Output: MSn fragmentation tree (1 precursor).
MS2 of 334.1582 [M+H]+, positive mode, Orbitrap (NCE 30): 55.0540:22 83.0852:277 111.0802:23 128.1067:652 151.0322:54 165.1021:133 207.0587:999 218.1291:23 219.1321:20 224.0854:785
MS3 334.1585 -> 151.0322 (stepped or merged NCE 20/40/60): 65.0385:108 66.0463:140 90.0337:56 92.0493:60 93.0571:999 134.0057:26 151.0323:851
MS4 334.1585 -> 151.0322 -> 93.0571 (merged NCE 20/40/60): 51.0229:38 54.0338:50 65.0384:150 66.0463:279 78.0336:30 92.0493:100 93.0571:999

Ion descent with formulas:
C17H24N3O2S+ -(C10H17NO2)-> C7H7N2S+ -(CNS)-> C6H7N+
Which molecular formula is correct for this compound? C17H23N3O2S. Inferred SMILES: CCC(=O)Nc1cccc(NC(=S)NC(=O)C2CCCCC2)c1.
